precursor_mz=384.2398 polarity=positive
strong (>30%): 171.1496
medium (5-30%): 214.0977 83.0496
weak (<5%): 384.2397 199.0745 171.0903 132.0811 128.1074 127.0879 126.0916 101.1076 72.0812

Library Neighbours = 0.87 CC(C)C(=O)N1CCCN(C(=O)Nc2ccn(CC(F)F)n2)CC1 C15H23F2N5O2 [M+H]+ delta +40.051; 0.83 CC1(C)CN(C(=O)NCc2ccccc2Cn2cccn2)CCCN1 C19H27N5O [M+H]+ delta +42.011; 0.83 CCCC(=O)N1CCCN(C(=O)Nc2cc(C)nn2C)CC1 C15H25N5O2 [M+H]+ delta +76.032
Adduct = [M+H]+
Candidate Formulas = C21H29N5O2 (+1.0 ppm), C18H33ClF3N3 (+2.6 ppm), C17H37NO6S (-4.3 ppm), C21H34FNO2S (+8.1 ppm); 34 CHNOPSFCl formulas within 10 ppm
Formula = C21H29N5O2
Fragments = 214.0977 C12H12N3O+, 171.1496 C9H19N2O+, 83.0496 C5H7O+
Rdbe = 10
Groups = tertiary amine; urea; benzene ring; piperazine; pyrazole
Smiles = CCc1c(NC(=O)N2CCN(CC)C3(CCOC3)C2)cnn1-c1ccccc1
Instrument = Bruker timsTOF Pro 2
Collision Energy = 20/40/60 eV combined
Ccs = 196.9
